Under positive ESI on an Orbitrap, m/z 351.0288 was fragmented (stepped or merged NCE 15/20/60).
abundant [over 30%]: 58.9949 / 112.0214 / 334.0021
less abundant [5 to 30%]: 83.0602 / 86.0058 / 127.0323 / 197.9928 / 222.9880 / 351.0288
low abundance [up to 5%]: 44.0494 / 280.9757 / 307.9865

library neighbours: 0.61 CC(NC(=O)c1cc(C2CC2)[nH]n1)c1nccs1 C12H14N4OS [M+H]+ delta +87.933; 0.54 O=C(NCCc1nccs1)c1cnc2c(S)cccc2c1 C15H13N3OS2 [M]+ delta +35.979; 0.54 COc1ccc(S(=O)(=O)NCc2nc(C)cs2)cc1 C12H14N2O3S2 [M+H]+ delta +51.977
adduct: [M+H]+
neutral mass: 350.0216
formula: C12H10ClF3N4OS
neutral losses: H3N (ammonia) to 334.0021
groups: amide, primary amine, pyridine, thiazole, trifluoromethyl, aryl chloride
smiles: CC(N)c1ncc(C(=O)Nc2cc(C(F)(F)F)c(Cl)cn2)s1
